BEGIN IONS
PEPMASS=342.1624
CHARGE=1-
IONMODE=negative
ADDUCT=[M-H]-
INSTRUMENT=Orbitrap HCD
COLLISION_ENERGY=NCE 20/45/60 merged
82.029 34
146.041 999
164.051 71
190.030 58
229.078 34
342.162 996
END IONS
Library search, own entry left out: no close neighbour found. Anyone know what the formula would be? C19H22FN3O2. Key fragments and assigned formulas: 229.078 C13H10FN2O-, 146.041 C9H5FN-, 82.029 C4H4NO-. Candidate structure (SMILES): O=C(NCC1CCN1C1CCOCC1)c1cc(F)c2ncccc2c1.
